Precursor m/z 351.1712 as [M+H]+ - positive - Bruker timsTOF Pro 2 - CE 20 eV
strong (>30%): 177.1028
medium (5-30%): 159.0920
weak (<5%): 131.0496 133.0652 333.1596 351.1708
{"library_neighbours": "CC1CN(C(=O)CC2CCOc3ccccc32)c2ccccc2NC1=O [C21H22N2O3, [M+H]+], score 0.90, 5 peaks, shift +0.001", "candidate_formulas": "C14H22N8OS (+0.6 ppm), C21H22N2O3 (+2.5 ppm), C14H27N2O6P (+9.3 ppm); 55 CHNOPSFCl formulas within 10 ppm", "formula": "C21H22N2O3", "precursor_ion": "C21H23N2O3+", "smiles": "O=C(CC1CCOc2ccccc21)Nc1ccccc1N1CCCC1=O", "name": "2-(3,4-dihydro-2H-1-benzopyran-4-yl)-N-[2-(2-oxopyrrolidin-1-yl)phenyl]acetamide"}
